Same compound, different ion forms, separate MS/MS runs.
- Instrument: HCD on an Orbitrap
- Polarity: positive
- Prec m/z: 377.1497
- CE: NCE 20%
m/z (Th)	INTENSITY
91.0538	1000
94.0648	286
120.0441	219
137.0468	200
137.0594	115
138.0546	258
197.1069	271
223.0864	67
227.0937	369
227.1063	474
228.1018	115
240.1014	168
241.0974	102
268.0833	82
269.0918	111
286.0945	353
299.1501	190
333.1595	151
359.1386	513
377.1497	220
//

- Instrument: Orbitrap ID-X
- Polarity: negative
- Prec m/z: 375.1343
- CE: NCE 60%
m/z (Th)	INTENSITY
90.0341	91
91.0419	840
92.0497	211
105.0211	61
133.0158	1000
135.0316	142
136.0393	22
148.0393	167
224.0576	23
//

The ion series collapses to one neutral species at 376.1424 from 377.1497 as [M+H]+; 376.1416 from 375.1343 as [M-H]-.
What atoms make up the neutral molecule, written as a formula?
C22H20N2O4
Give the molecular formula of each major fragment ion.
from the [M-H]- precursor, 148.0393 C8H6NO2-, 135.0316 C7H5NO2-, 92.0497 C6H6N-, 91.0419 C6H5N-, 90.0341 C6H4N-
Structure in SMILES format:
c1(C=NNc2ccccc2C(=O)O)cccc(OC)c1OCc1ccccc1
